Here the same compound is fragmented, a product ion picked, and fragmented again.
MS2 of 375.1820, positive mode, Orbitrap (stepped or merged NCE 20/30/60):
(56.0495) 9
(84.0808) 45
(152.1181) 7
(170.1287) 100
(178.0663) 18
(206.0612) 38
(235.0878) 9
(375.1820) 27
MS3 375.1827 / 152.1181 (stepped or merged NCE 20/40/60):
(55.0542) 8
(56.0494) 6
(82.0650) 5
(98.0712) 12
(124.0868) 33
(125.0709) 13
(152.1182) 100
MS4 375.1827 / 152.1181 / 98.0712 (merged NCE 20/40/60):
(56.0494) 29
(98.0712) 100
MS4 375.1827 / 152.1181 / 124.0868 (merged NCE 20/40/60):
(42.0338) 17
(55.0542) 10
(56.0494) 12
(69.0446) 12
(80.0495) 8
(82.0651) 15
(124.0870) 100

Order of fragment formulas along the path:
C19H24FN4O3+, minus C11H10FNO3 gives C8H14N3+, minus C4H6 gives C4H8N3+
C19H24FN4O3+, minus C11H10FNO3 gives C8H14N3+, minus C2H4 gives C6H10N3+
What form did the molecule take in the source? [M+H]+
Top-ranked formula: C19H23FN4O3
Annotated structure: O=C(C1CCN(c2ccc(F)cc2)C1=O)N1CCC(N2CCNC2=O)CC1
Compound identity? 1-{1-[1-(4-fluorophenyl)-2-oxopyrrolidine-3-carbonyl]piperidin-4-yl}imidazolidin-2-one
